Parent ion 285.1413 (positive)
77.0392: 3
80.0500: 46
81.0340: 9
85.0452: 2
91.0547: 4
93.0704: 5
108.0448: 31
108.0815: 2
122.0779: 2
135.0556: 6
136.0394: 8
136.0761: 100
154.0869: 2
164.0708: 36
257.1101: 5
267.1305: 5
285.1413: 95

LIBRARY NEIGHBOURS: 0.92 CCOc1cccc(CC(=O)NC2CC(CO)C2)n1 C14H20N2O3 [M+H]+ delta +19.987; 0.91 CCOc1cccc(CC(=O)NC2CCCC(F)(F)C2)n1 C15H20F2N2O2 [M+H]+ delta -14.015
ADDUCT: [M+H]+
FORMULA: C14H18F2N2O2
FRAGMENTS: 164.0708 C9H10NO2+; 136.0761 C8H10NO+; 108.0448 C6H6NO+; 81.0340 C5H5O+; 80.0500 C5H6N+
SMILES: C1(F)(F)CCCC1NC(=O)Cc1cccc(OCC)n1
INSTRUMENT: Bruker timsTOF Pro 2
COLLISION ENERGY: 20/40/60 eV combined
CCS: 166.8
